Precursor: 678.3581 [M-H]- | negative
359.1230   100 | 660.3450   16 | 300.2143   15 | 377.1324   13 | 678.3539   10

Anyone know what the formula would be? C30H49N9O9. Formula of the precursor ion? C30H48N9O9-. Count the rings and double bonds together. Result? 11. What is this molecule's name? Thymopentin. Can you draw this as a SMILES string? CC(C)C(NC(=O)C(CC(=O)O)NC(=O)C(CCCCN)NC(=O)C(N)CCCN=C(N)N)C(=O)NC(Cc1ccc(O)cc1)C(=O)O. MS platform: Orbitrap ID-X. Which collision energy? NCE 30.
